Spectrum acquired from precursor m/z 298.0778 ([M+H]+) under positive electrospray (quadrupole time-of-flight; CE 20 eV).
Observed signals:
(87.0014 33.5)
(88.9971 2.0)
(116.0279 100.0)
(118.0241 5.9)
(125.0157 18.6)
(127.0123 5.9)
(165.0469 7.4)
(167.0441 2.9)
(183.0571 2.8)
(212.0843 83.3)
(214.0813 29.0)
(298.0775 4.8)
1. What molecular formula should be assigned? C13H16ClN3OS
2. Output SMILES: CC(CO)(Cc1ccc(Cl)cc1)NCc1nncs1
